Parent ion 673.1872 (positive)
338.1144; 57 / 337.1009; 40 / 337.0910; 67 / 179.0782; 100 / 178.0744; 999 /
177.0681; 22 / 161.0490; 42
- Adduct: [2M+H]+
- Which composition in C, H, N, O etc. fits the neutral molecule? C14H16N4O4S
- Predicted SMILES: c1(S(=O)(=O)N2CC(C(N)=O)Oc3ccccc32)c(C)n[nH]c1C
- Which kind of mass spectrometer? Bruker timsTOF Pro 2
- CE: 40 eV
- Collision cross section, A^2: 237.7
